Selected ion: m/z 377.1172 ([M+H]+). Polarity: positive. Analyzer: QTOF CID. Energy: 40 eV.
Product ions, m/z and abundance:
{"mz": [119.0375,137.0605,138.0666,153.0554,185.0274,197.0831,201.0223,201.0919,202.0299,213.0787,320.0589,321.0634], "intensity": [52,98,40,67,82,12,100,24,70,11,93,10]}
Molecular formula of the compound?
C18H20N2O5S
Structure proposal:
COc1ccc(S(=O)(=O)Nc2cccc(C(=O)NC3CC3)c2)cc1OC
Title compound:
N-cyclopropyl-3-(3,4-dimethoxybenzenesulfonamido)benzamide
